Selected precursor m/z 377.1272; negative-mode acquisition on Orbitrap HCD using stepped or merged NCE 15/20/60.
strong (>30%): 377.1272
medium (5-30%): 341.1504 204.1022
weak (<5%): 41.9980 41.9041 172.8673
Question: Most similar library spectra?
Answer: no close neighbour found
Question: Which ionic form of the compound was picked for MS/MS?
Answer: [M+Cl]-
Question: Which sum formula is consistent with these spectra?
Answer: C19H22N2O4
Question: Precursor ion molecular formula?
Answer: C19H22ClN2O4-
Question: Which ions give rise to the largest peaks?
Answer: 341.1504 C19H21N2O4-, 204.1022 C12H14NO2-, 41.9980 CNO-
Question: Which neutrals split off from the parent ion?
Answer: ClH (hydrogen chloride) to 341.1504
Question: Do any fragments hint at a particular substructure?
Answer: 41.9980 = cyanate
Question: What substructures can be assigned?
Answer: alcohol, urea, benzene ring
Question: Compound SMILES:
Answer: CC(O)(CCc1ccccc1)CNC(=O)Nc1ccc2c(c1)OCO2
